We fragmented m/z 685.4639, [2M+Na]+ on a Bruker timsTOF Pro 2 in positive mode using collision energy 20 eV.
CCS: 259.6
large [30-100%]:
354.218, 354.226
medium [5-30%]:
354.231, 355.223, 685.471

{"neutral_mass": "331.2372", "formula": "C18H29N5O", "rdbe": "7"}
